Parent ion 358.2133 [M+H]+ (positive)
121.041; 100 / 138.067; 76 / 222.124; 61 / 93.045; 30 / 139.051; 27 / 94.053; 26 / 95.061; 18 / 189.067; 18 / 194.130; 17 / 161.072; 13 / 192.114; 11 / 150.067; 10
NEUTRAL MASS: 357.2052
CANDIDATE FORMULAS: C20H27N3O3 (+2.2 ppm), C10H25F2N9O3 (+3.3 ppm), C16H31F3NO2P (+4.4 ppm), C15H28ClN7O (+4.6 ppm); 41 CHNOPSFCl formulas within 10 ppm
FORMULA: C20H27N3O3
FRAGMENTS: 222.124 C11H16N3O2+; 121.041 C6H5N2O+; 95.061 C5H7N2+; 94.053 C5H6N2+; 93.045 C5H5N2+
SMILES: O=C(Nc1cc(C(=O)N(CC2CCCO2)C2CCCC2)ccn1)C1CC1
INSTRUMENT: Bruker timsTOF Pro 2
COLLISION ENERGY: 60 eV
CCS: 194.5
